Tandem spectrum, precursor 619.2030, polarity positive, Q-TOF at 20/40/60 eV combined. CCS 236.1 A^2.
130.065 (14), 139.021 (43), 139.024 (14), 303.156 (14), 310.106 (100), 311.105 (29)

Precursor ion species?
[2M+H]+
Molecular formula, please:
C14H19N3OS2
Contained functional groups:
amide, thiophene
Identify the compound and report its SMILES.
Cc1scc(C(=O)NCc2nnc(C(C)(C)C)s2)c1C
